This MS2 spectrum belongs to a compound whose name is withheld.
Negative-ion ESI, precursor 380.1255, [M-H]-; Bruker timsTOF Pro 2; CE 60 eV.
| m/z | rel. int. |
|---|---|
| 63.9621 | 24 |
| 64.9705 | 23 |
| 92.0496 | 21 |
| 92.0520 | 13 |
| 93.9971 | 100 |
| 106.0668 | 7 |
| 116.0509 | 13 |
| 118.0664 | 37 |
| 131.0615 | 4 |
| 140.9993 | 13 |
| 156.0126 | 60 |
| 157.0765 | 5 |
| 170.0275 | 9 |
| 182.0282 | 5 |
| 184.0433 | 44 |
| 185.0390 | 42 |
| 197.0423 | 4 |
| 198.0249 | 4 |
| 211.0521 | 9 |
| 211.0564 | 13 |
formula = C15H22F3N3O3S
name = N-methyl-2-[4-(4,4,4-trifluoro-2-hydroxybutyl)piperazin-1-yl]benzene-1-sulfonamide
smiles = CNS(=O)(=O)c1ccccc1N1CCN(CC(O)CC(F)(F)F)CC1
